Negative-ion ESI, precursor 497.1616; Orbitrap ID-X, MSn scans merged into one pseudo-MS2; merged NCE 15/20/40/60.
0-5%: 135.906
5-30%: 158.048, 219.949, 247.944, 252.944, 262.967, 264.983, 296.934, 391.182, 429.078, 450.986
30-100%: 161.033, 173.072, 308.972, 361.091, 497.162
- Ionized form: [M+Cl]-
- Molecular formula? C25H26F4N2O2
- MS2 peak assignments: 391.182 C24H24FN2O2-
- Going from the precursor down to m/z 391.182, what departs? CH2ClF3
- What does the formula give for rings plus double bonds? 12
- Class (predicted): Quinolines and derivatives / Aminoquinolines and derivatives
- Anyone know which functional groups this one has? alcohol; aniline nitrogen; benzene ring; pyridine; trifluoromethyl; aryl fluoride
- Name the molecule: Mapracorat
- Structure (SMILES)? Cc1ccc2c(NCC(O)(CC(C)(C)c3cc(F)cc4c3OCC4)C(F)(F)F)cccc2n1
